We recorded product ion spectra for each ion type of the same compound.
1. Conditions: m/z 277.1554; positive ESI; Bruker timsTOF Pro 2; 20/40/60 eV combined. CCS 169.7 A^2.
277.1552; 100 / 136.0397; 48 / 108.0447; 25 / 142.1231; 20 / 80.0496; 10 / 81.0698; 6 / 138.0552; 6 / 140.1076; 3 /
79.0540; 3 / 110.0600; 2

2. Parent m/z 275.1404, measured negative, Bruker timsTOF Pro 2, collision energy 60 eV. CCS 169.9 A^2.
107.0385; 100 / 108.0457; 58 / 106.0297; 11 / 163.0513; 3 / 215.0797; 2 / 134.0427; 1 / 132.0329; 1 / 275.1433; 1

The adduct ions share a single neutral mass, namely 276.1481 from 277.1554 as [M+H]+; 276.1477 from 275.1404 as [M-H]-.
Formula	C15H20N2O3
Fragments	from the [M+H]+ precursor, 142.1231 C8H16NO+, 136.0397 C7H6NO2+, 108.0447 C6H6NO+, 81.0698 C6H9+, 80.0496 C5H6N+
Smiles	Cc1cc(=O)[nH]cc1C(=O)N1CCOC2(CCCC2)C1
